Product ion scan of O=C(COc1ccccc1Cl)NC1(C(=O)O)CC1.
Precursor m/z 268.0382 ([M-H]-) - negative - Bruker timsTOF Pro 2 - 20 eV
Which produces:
112.0401  8 C5H6NO2-; 126.9956  100 C6H4ClO-; 140.0353  20 C6H6NO3-
CCS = 161.7
